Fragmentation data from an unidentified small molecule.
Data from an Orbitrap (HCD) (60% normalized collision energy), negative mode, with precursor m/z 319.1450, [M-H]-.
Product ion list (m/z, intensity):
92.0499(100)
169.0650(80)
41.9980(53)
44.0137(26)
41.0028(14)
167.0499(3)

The [M-H]- assignment implies a neutral mass of 319.1450 + 1.0073 = 320.1523 Da.
Searched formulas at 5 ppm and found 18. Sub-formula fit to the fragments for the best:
C10H18F2N8O2 +0.6 ppm, 100%
C20H20N2O2 -0.6 ppm, 100%
C13H17FN8O +4.2 ppm, 100%
C17H21FN2O3 -4.2 ppm, 100%
Tie-break: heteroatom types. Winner C20H20N2O2 (-0.6 ppm, RDBE 12); runner-up C10H18F2N8O2 needs more element kinds.
Fragment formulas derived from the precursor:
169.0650 C12H9O-, loss of C8H10N2O
92.0499 C6H6N-, loss of C14H13NO2
44.0137 CH2NO-, loss of C19H17NO
41.9980 CNO-, loss of C19H19NO; cyanate
41.0028 C2HO-, loss of C18H18N2O
Which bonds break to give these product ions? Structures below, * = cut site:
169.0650 *CC(O)c1cccc2ccccc12
92.0499 *Nc1ccccc1
Hence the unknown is O=C(NCCC(O)c1cccc2ccccc12)Nc1ccccc1, corresponding to C20H20N2O2.
